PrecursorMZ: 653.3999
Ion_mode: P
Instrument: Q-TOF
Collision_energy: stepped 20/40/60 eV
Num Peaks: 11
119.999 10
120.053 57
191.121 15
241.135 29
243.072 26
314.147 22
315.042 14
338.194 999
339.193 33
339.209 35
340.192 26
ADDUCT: [2M+Na]+
FORMULA: C17H25N5O
FRAGMENTS: 338.194 C17H25N5NaO+, 120.053 C4H7N3Na+
SMILES: CCc1nncn1CCNC(=O)NCc1c(C)cc(C)cc1C
